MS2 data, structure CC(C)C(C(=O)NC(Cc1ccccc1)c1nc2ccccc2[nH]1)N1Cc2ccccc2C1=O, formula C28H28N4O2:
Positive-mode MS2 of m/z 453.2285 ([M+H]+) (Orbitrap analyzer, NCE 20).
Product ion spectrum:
188.1071 | 85 (C12H14NO+); 215.1179 | 6 (C13H15N2O+); 216.1021 | 64 (C13H14NO2+); 221.1077 | 10 (C15H13N2+); 453.2289 | 100 (C28H29N4O2+)
